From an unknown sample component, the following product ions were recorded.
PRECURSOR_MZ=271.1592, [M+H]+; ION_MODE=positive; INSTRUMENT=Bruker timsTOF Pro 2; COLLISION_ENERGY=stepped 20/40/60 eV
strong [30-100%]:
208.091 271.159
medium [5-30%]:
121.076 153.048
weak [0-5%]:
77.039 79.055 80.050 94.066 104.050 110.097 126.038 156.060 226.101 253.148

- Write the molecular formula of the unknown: C12H22N4OS
- Substructure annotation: alcohol; tertiary amine; aniline nitrogen; piperidine
- Suggested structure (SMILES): CCc1nsc(N2CCCC(O)(CN(C)C)C2)n1
